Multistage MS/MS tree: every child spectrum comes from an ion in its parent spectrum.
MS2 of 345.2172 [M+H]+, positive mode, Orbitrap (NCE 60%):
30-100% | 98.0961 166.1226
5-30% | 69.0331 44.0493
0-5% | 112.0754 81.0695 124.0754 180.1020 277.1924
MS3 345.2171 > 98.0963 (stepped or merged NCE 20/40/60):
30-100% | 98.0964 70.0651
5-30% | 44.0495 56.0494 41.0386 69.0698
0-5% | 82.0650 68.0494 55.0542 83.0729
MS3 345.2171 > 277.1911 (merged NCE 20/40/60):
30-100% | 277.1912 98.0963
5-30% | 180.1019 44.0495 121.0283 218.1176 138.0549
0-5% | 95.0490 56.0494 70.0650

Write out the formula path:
C20H29N2O3+ -(C14H17NO3)-> C6H12N+
C20H29N2O3+ -(C4H4O)-> C16H25N2O2+
{"formula": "C20H28N2O3", "smiles": "CC(C)NC(=O)c1ccc(OCC2CCCN(C(=O)C3CC3)C2)cc1", "name": "4-[(1-CYCLOPROPANECARBONYLPIPERIDIN-3-YL)METHOXY]-N-(PROPAN-2-YL)BENZAMIDE"}
